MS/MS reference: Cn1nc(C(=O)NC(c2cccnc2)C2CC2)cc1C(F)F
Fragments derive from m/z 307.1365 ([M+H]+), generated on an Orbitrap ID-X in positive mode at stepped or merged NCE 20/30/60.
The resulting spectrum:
80.0492[66], 115.0540[59], 117.0570[763], 130.0649[693], 132.0805[968], 159.0362[186], 177.0469[242], 307.1365[999].
